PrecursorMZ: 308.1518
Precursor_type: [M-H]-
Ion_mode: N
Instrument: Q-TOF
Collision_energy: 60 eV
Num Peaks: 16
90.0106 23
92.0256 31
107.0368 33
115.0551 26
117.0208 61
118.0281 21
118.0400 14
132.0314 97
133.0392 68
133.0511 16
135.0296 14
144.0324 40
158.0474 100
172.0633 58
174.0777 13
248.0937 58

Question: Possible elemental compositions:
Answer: C17H19N5O (+0.4 ppm), C14H28FNOS2 (-1.8 ppm), C14H25F2NO2S (+5.4 ppm), C10H24N5O4P (+8.0 ppm); 21 CHNOPSFCl formulas within 10 ppm
Question: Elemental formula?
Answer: C17H19N5O
Question: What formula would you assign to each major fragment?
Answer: 248.0937 C14H10N5-; 172.0633 C8H6N5-; 158.0474 C7H4N5-; 132.0314 C5H2N5-; 117.0208 C5HN4-
Question: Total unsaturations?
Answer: 11
Question: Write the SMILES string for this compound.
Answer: Cc1ccccc1C1CN(c2ncnc3[nH]ncc23)C(C)CO1
